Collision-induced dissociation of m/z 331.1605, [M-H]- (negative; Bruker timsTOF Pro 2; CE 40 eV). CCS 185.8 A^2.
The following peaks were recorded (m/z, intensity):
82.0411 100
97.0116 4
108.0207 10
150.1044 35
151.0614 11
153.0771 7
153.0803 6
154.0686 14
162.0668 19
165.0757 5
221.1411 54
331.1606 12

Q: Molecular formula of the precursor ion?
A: C17H23N4OS-
Q: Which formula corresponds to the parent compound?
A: C17H24N4OS
Q: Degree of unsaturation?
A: 8
Q: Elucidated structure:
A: Cc1ccsc1CN(C)CC(=O)Nc1ccnn1C1CCCC1
